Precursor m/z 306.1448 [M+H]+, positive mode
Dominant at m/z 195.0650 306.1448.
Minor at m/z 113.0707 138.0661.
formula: C15H19N3O4
rdbe: 8
smiles: COc1cc(C(=O)Nc2cc(C)nn2C)cc(OC)c1OC
instrument: Orbitrap ID-X
collision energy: NCE 20%
